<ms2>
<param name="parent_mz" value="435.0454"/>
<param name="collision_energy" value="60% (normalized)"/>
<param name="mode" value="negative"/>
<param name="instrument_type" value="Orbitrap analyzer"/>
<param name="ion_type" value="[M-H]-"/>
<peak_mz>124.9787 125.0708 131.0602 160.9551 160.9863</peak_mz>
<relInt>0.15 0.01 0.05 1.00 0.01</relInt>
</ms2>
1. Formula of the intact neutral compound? C19H18Cl2N4O2S
2. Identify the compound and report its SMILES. CSc1nnc(CNC(=O)COc2ccc(Cl)cc2Cl)n1-c1cccc(C)c1
